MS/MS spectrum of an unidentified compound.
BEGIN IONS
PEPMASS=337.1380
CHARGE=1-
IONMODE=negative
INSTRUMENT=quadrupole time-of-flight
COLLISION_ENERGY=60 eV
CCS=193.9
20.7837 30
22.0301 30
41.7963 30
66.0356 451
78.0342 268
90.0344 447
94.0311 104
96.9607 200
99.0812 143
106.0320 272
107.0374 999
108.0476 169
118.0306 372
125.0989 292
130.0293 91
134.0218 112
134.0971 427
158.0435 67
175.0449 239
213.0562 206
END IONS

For [M-H]- the neutral molecule weighs 337.1380 + 1.0073 = 338.1453.
Within 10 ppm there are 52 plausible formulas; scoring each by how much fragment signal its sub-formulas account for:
C12H18N8O4 +0.5 ppm, 85%
C17H20F2N2O3 +3.2 ppm, 83%
C11H21F2N6O2P +6.2 ppm, 85%
C13H27N2O4PS +7.0 ppm, 86%
C16H22N2O6 -7.4 ppm, 86%
Both C17H20F2N2O3 and C16H22N2O6 account for the product ions equally. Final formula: C17H20F2N2O3 (+3.2 ppm, RDBE 8).
Product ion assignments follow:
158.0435 C7H6F2NO-, loss of C10H13NO2
107.0374 C6H5NO-, loss of C11H14F2NO2
90.0344 C6H4N-, loss of C11H15F2NO3
78.0342 C5H4N-, loss of C12H15F2NO3
All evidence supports C17H20F2N2O3 with the connectivity FC(F)Oc1ccc(NC(=O)CCc2ncc(C(C)(C)C)o2)cc1.
